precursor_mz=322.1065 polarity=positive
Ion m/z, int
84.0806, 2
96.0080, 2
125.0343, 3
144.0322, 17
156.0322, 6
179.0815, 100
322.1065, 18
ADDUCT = [M+H]+
FORMULA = C14H16ClN5O2
FRAGMENTS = 179.0815 C9H11N2O2+; 156.0322 C6H7ClN3+; 144.0322 C5H7ClN3+
DIAGNOSTIC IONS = 84.0806 = tetrahydropyridinium (piperidine type)
GROUPS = amide; piperidine; pyrimidine; aryl chloride
SMILES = CN(c1ncc(Cl)cn1)C1CCN(C(=O)c2ccno2)CC1
INSTRUMENT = Orbitrap ID-X
COLLISION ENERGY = 20% (normalized)
